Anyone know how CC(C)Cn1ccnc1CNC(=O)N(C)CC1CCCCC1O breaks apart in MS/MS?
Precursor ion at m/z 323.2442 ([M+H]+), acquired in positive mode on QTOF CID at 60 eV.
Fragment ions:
81.0455:100 C4H5N2+, 137.1079:25 C8H13N2+, 124.0510:15 C5H6N3O+, 95.0859:14 C7H11+, 126.1283:7 C8H16N+, 180.1139:6 C9H14N3O+, 96.0831:5, 95.0609:4 C5H7N2+, 88.0397:3, 83.0610:2 C4H7N2+, 93.0707:2 C7H9+
